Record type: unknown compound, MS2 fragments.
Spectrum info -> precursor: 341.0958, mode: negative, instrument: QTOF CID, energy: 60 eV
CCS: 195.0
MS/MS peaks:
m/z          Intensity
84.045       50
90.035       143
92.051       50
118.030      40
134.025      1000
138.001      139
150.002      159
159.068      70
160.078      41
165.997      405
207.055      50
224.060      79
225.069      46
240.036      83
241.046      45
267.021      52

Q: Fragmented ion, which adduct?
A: [M-H]-
Q: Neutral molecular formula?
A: C18H18N2O3S
Q: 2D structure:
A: CS(=O)c1cccc(NC(=O)c2cccc(NC(=O)C3CC3)c2)c1
